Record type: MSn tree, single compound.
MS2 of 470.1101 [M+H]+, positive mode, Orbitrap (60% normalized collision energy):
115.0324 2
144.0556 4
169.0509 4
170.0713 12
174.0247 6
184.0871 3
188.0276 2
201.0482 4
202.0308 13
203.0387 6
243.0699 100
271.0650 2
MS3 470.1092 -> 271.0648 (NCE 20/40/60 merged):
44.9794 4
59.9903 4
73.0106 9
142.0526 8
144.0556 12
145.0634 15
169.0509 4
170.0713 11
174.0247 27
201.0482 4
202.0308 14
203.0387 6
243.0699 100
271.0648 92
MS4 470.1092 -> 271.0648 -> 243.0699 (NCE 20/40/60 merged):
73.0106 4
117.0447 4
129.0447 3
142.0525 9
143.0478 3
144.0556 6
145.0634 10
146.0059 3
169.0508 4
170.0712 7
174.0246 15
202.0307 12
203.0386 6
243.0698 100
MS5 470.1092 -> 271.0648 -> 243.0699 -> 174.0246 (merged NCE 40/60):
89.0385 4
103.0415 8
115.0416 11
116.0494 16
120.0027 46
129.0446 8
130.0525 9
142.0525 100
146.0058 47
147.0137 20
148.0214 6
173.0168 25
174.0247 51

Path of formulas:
C25H20N5OS2+ -(C12H9NS)-> C13H11N4OS+ -(CO)-> C12H11N4S+
Candidate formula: C25H19N5OS2. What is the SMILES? CCC(Sc1nnc2c(n1)[nH]c1ccccc12)C(=O)N1c2ccccc2Sc2ccccc21. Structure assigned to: inauhzin.
